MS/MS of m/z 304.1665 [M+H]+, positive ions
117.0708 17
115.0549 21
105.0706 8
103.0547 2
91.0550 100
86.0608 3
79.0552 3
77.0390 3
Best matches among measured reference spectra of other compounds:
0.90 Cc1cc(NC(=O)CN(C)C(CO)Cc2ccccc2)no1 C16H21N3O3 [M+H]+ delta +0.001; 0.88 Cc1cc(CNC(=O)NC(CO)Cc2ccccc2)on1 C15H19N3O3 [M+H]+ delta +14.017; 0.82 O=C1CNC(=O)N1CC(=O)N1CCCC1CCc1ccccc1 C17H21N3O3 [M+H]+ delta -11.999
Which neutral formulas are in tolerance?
C14H26NO4P (-2.4 ppm), C16H21N3O3 (+3.1 ppm), C11H19F2N7O (-8.9 ppm); 21 CHNOPSFCl formulas within 10 ppm
Suggest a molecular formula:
C16H21N3O3
Any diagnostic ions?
91.0550 = benzyl/tropylium; 77.0390 = phenyl
What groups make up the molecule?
alcohol; urea; benzene ring
Tentative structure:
CCc1onc(C)c1NC(=O)NC(CO)Cc1ccccc1
Instrument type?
Bruker timsTOF Pro 2
Which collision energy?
60 eV
CCS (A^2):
166.4
